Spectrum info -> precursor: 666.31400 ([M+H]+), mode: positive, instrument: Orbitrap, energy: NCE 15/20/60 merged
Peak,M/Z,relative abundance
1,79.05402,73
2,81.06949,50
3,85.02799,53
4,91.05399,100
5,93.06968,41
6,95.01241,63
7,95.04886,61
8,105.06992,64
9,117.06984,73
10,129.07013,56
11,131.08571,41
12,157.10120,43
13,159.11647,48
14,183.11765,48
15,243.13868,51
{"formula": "C33H47NO13", "fragments": "95.04886 C6H7O+; 95.01241 C5H3O2+; 85.02799 C4H5O2+", "rdbe": "11", "class": "Organic oxygen compounds > Organooxygen compounds > Carbohydrates and carbohydrate conjugates", "smiles": "CC1CC=CC=CC=CC=CC(OC2OC(C)C(O)C(N)C2O)CC2OC(O)(CC(O)CC3OC3C=CC(=O)O1)CC(O)C2C(=O)O", "name": "Natamycin", "reported_from": "Streptomyces natalensis, Streptomyces gilvosporeus, among others"}
